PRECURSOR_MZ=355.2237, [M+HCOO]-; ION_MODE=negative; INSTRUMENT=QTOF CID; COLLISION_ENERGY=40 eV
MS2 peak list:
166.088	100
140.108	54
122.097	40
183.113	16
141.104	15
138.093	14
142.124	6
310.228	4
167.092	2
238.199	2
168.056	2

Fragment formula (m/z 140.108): C8H14NO-
Determine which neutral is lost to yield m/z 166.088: C9H19NO3
What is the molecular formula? C17H30N2O3
Which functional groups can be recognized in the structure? amide; alcohol; pyrrolidine
Report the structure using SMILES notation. CCCC1(CO)CCN(C(=O)C2(NC(C)=O)CCCCC2)C1
